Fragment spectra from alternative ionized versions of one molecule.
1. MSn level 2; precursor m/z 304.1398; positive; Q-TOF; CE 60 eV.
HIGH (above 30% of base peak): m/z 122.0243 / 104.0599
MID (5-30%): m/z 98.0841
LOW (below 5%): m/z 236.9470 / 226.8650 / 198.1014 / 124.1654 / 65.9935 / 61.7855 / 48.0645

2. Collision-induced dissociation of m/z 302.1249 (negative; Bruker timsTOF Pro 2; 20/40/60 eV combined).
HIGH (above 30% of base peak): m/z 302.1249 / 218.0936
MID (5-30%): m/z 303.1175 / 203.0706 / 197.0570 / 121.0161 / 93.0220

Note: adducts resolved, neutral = 303.1325 from 304.1398 as [M+H]+; 303.1322 from 302.1249 as [M-H]-.
FORMULA	C14H17N5O3
FRAGMENTS	from the [M+H]+ precursor, 122.0243 C6H4NO2+; 98.0841 C5H10N2+
SMILES	Cc1noc(C2CN(C(=O)c3ccc(O)nc3)CCN2C)n1
NAME	5-[4-methyl-3-(3-methyl-1,2,4-oxadiazol-5-yl)piperazine-1-carbonyl]pyridin-2-ol
